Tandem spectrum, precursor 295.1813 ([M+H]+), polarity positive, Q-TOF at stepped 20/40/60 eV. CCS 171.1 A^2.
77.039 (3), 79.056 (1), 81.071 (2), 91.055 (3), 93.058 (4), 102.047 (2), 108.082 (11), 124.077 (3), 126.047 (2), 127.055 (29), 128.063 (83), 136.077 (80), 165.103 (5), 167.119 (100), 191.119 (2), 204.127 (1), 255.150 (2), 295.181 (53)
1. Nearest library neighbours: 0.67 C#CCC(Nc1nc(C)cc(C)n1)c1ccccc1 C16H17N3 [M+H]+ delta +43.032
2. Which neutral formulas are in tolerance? C19H22N2O (+2.8 ppm), C9H20F2N8O (+4.1 ppm), C14H22F4N2 (+7.2 ppm); 14 CHNOPSFCl formulas within 10 ppm
3. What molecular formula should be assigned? C19H22N2O
4. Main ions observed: 167.119 C9H15N2O+, 136.077 C8H10NO+, 128.063 C10H8+
5. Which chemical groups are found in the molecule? methoxy; secondary amine; benzene ring; pyridine; alkyne
6. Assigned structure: C#CCC(NCc1ncc(C)c(OC)c1C)c1ccccc1
